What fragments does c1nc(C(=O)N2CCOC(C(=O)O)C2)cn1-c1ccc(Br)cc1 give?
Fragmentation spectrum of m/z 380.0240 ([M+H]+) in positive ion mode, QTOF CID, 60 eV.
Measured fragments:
248.967 : 999
142.053 : 564
193.961 : 528
170.048 : 497
115.042 : 220
181.961 : 207
154.949 : 114
266.976 : 46
220.972 : 40
104.049 : 39
114.035 : 33
102.033 : 28
Collision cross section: 181.1
